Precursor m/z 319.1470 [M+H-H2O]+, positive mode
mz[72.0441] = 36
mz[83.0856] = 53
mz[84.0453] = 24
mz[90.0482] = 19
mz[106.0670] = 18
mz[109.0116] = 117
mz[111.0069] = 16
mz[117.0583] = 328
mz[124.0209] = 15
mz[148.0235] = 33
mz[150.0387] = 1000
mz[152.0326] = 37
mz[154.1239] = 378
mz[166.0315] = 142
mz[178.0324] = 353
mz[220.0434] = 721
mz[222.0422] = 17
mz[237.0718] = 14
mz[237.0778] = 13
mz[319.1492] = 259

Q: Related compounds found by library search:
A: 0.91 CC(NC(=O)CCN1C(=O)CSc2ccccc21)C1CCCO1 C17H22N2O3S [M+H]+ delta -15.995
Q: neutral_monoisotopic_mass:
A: 336.1508
Q: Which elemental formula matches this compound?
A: C17H24N2O3S
Q: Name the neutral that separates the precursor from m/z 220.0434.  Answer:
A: C6H13N
Q: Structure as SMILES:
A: CC(C)C(C)(O)CNC(=O)CCN1C(=O)CSc2ccccc21
Q: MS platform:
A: Bruker timsTOF Pro 2
Q: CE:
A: stepped 20/40/60 eV
Q: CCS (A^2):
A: 171.8
